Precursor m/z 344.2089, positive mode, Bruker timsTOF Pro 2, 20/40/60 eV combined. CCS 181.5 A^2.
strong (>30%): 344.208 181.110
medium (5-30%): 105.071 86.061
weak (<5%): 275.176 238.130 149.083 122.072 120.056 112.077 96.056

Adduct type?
[M+H]+
Which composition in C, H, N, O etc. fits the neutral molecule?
C18H25N5O2
Report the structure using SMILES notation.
COC1CC(c2ncn[nH]2)N(CC(=O)N(C)Cc2ccccc2C)C1
